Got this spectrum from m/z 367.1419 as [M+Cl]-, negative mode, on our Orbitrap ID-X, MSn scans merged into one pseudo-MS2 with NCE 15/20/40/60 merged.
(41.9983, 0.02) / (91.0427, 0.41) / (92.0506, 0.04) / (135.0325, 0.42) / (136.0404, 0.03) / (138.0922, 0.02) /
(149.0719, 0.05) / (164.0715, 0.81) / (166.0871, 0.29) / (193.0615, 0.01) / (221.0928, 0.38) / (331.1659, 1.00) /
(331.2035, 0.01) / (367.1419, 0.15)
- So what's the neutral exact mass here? 332.1736
- Candidate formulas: C12H25N6O3P (-0.2 ppm), C18H24N2O4 (-3.3 ppm), C10H26ClFN6O3 (-4.2 ppm), C14H20N8O2 (+4.7 ppm); 18 CHNOPSFCl formulas within 5 ppm
- Provide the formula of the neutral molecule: C18H24N2O4
- Annotate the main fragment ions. 331.1659 C18H23N2O4-, 164.0715 C9H10NO2-, 91.0427 C6H5N-
- List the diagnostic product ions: 41.9983 = cyanate
- Functional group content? ester, amide, benzene ring
- Structure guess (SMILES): c1c(NC(=O)CNC(=O)C2CCCCC2)cccc1C(=O)OCC
